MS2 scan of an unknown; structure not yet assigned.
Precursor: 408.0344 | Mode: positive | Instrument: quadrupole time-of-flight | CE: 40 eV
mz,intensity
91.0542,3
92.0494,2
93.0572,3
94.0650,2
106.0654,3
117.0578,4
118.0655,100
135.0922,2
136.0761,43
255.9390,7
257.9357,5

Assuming [M+H]+, what neutral mass results? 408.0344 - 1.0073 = 407.0271 Da.
Accurate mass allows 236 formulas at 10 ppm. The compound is C18H15Cl2N3O2S (+2.3 ppm, 12 rings plus double bonds).
Working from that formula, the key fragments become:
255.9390 C10H4Cl2NOS+, loss of C8H12N2O
136.0761 C8H10NO+, loss of C10H6Cl2N2OS
118.0655 C8H8N+, loss of C10H8Cl2N2O2S
117.0578 C8H7N+, loss of C10H9Cl2N2O2S
106.0654 C7H8N+, loss of C11H8Cl2N2O2S
Rough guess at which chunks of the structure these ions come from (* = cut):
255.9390 *C(=O)c1csc(-c2ccc(Cl)c(Cl)c2)n1
136.0761 *C(CO)Cc1ccccn1
118.0655 *CC(*)Cc1ccccn1
117.0578 *CC(*)Cc1ccccn1
Everything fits O=C(NC(CO)Cc1ccccn1)c1csc(-c2ccc(Cl)c(Cl)c2)n1, a C18H15Cl2N3O2S molecule.
